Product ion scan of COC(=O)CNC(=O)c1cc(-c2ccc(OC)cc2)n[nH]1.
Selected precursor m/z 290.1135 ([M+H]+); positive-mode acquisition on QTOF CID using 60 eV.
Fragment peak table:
201.067(4);
146.061(100);
133.053(3);
131.038(3);
130.052(3);
119.050(3);
117.058(10);
116.050(16);
103.042(23);
102.047(9);
102.034(3);
91.055(38);
89.039(4);
78.046(8);
77.038(6);
76.032(4)
CCS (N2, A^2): 169.4
